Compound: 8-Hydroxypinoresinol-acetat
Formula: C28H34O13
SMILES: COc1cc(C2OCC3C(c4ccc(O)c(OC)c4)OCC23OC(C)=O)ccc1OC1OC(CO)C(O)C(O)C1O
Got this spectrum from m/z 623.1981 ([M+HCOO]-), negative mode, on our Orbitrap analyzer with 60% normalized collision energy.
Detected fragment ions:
         No.     m/z (Th)         Int.
           1       59.014         49.1
           2      134.037         14.0
           3      136.017         70.7
           4      151.040        100.0
           5      188.048         22.1
           6      264.078         12.9
           7      265.049         48.9
           8      280.073         67.2
